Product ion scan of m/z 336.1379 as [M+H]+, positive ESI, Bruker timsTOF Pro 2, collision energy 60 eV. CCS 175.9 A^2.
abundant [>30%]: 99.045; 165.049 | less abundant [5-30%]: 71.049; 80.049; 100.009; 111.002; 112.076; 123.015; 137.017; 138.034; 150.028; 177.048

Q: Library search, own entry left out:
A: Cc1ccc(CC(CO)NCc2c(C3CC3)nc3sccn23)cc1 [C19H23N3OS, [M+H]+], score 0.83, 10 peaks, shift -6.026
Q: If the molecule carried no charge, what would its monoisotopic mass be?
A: 335.1304
Q: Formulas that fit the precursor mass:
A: C16H21N3O3S (+0.8 ppm), C10H23F2N3O5S (-6.0 ppm), C15H24Cl2FN3 (-7.5 ppm), C14H20F3N3OS (+8.1 ppm), C10H21ClF3N5O2 (-8.8 ppm); 56 CHNOPSFCl formulas within 10 ppm
Q: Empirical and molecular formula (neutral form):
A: C16H21N3O3S
Q: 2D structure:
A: COC(=O)CC1CN(Cc2c(C3CC3)nc3sccn23)CCO1
